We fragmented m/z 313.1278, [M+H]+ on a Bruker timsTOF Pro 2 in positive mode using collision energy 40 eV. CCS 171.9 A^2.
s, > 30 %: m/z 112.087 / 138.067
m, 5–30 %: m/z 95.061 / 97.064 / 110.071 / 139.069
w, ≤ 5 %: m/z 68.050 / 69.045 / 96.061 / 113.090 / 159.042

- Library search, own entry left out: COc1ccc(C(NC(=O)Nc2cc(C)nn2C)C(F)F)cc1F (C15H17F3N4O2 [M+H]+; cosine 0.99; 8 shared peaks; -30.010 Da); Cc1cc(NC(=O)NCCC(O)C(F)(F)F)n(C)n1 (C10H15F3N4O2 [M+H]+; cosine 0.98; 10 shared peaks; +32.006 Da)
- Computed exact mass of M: 312.1198
- Candidate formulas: C14H15F3N4O (+2.3 ppm), C16H21FO3S (+3.1 ppm), C13H26Cl2N2S (+3.7 ppm), C19H20O2S (+6.8 ppm); 42 CHNOPSFCl formulas within 10 ppm
- Deduce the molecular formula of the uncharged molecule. C14H15F3N4O
- Can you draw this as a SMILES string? Cc1cc(NC(=O)NC(c2ccccc2)C(F)(F)F)n(C)n1
